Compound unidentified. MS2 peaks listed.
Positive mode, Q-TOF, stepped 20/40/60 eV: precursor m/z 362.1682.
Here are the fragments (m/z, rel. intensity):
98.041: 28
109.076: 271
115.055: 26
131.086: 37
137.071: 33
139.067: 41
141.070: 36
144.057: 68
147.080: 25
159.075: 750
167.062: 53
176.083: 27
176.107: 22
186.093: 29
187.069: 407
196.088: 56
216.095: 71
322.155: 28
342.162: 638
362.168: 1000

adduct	[M+H]+
formula	C19H21F2N3O2
groups	amide, phenol, benzene ring, pyrazole
smiles	Cc1nn(C(F)F)c(C)c1CC(=O)N1CC=C(c2ccc(O)cc2)CC1
